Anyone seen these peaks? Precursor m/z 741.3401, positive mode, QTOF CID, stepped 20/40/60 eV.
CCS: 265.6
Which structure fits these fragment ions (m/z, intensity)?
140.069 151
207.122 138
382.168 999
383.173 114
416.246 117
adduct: [2M+Na]+
formula: C18H22FN5O2
rdbe: 10
smiles: Cn1cc(C2CN(CC(=O)NCc3ccccc3F)CC2C(N)=O)cn1
